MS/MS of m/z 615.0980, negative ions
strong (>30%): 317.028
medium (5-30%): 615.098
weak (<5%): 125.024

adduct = [M-H]-
formula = C28H24O16
class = Phenylpropanoids and polyketides > Flavonoids > Flavonoid glycosides
smiles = CC1OC(Oc2c(-c3cc(O)c(O)c(O)c3)oc3cc(O)cc(O)c3c2=O)C(OC(=O)c2cc(O)c(O)c(O)c2)C(O)C1O
name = Gallomyricitrin
instrument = Orbitrap ID-X
collision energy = NCE 20%
